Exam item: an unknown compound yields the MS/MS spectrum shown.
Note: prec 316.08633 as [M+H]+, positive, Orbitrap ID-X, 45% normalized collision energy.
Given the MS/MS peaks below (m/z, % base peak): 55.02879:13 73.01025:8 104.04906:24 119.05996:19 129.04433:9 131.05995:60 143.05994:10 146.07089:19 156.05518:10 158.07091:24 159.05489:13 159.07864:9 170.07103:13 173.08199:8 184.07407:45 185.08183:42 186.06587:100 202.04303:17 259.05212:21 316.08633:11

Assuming [M+H]+, what neutral mass results? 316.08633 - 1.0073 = 315.0791 Da.
Formula: C14H13N5O2S, +0.2 ppm, RDBE 11 (one of 26 candidates at 5 ppm).
Product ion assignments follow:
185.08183 C10H9N4+, loss of C4H5NO2S
184.07407 C10H8N4+, loss of C4H6NO2S
159.07864 C9H9N3+, loss of C5H5N2O2S
73.01025 C3H5S+, loss of C11H9N5O2
Explained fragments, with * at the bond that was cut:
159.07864 *c1cnn(-c2ccccc2)c1N
Candidate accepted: CC(=O)CSc1nnc(-c2cnn(-c3ccccc3)c2N)o1, C14H13N5O2S.
Some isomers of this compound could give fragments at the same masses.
